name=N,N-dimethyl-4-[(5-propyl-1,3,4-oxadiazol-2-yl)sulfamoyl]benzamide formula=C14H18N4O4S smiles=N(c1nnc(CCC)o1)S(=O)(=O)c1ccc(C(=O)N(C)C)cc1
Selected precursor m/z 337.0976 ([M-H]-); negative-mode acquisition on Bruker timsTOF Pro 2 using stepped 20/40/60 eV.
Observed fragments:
mz:148.0773 int:22 / mz:164.0720 int:14 / mz:188.0835 int:8 / mz:212.0393 int:42 / mz:252.0454 int:100 / mz:337.0984 int:63
